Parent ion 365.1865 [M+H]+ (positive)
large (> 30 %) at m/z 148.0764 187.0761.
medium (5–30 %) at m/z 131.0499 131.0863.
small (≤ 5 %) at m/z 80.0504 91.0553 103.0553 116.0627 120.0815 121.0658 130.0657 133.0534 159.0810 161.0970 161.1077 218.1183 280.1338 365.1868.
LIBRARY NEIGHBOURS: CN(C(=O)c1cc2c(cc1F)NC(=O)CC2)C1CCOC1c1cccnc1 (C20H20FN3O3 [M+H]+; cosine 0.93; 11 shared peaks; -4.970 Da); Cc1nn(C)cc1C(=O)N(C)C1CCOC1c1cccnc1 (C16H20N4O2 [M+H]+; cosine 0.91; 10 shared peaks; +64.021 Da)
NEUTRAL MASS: 364.1787
CANDIDATE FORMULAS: C13H26FN6O3P (+1.2 ppm), C22H24N2O3 (+1.5 ppm), C14H25F5N2O3 (+1.9 ppm), C20H29O4P (-3.1 ppm), C17H33ClN2S2 (+5.1 ppm); 61 CHNOPSFCl formulas within 10 ppm
FORMULA: C22H24N2O3
RDBE: 12
GROUPS: amide; benzene ring; pyridine; furan
SMILES: N(C)(C(=O)c1oc2c(C)ccc(C)c2c1C)C1CCOC1c1cccnc1
INSTRUMENT: Bruker timsTOF Pro 2
COLLISION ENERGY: 40 eV
CCS: 195.2
